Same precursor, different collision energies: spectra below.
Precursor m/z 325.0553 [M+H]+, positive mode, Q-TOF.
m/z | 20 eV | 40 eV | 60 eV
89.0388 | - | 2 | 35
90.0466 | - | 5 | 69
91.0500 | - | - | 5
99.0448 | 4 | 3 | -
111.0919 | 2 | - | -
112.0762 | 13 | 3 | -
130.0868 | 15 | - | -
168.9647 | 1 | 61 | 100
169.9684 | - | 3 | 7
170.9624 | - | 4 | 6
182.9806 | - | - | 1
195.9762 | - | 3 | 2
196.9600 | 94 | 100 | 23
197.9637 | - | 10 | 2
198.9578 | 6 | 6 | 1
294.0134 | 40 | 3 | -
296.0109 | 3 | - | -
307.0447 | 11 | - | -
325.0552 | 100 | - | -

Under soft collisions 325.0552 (C14H18BrN2O2+) leads; under hard collisions 168.9647 (C7H6Br+) leads.
1. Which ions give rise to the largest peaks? 307.0447 C14H16BrN2O+; 294.0134 C13H13BrNO2+; 196.9600 C8H6BrO+; 168.9647 C7H6Br+; 112.0762 C6H10NO+; 90.0466 C7H6+; 89.0388 C7H5+
2. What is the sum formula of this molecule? C14H17BrN2O2
3. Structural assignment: Cc1cc(Br)cc(C(=O)NC2CCC(=O)N(C)C2)c1
